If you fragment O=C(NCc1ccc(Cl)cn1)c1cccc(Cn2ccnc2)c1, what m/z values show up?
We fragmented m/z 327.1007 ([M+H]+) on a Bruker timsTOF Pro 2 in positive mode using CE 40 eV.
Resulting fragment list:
{"data": [[91.0546, 53], [119.0495, 100], [126.0107, 2], [130.0657, 3], [141.0220, 2], [157.0766, 4], [185.0712, 8]]}
